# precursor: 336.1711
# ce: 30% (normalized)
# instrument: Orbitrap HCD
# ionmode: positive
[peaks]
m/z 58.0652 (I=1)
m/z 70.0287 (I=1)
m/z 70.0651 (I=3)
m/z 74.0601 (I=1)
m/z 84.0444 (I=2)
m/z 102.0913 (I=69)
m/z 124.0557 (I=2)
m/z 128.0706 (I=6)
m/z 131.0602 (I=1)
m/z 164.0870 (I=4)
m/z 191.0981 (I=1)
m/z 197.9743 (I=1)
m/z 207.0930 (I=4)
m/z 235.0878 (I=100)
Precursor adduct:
[M+H]+
What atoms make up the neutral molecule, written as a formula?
C17H22FN3O3
In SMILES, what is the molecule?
O=C(NC1CCCN(c2ccccc2F)C1=O)N1CCCOCC1
